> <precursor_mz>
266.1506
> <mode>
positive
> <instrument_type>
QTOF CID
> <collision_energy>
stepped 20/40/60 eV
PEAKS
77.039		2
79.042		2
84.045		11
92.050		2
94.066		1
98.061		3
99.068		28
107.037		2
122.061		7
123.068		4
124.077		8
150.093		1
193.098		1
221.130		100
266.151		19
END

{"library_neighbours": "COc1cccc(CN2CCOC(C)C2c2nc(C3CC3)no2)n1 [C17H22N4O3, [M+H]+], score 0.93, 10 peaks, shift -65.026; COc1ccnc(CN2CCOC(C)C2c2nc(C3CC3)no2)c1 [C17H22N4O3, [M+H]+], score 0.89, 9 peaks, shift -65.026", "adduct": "[M+H]+", "candidate_formulas": "C10H20FN3O4 (-1.7 ppm), C13H19N3O3 (+2.6 ppm), C11H21F2N3S (+3.4 ppm), C7H20N7O2P (+6.5 ppm); 10 CHNOPSFCl formulas within 10 ppm", "formula": "C13H19N3O3", "precursor_ion": "C13H20N3O3+", "smiles": "C1(C)OCCN(Cc2cccc(OC)n2)C1C(N)=O"}
